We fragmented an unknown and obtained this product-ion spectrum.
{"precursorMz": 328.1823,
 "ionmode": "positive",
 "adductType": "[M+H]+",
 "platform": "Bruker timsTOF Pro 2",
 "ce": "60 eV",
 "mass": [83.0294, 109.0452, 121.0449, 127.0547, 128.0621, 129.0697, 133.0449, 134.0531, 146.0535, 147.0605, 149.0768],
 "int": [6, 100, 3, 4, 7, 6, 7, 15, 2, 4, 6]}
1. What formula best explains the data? C19H22FN3O
2. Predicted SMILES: CN(CC(=O)NCc1cccnc1)C(c1ccc(F)cc1)C1CC1
3. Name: 2-{[cyclopropyl(4-fluorophenyl)methyl](methyl)amino}-N-[(pyridin-3-yl)methyl]acetamide
